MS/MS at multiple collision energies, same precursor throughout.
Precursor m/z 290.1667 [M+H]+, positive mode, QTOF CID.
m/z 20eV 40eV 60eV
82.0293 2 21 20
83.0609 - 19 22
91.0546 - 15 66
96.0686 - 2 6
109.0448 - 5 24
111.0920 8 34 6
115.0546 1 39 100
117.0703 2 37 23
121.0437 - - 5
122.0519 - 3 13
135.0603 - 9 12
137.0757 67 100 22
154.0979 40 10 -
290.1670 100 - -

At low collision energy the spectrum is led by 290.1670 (C16H21FN3O+); at high energy, 115.0546 (C9H7+) takes over.
Question: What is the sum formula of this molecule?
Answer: C16H20FN3O
Question: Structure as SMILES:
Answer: CCc1nn(C)cc1C(=O)NC(C)c1ccc(F)c(C)c1
